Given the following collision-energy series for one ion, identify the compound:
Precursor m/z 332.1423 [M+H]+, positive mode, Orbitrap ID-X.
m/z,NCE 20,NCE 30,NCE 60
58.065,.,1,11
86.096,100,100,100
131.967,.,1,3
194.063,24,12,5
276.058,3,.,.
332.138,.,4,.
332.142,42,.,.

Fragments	86.096 C5H12N+, 58.065 C3H8N+
Formula	C17H21N3O2S
Smiles	CCN(CC)CC(=O)N1N=C(c2cccs2)CC1c1ccco1
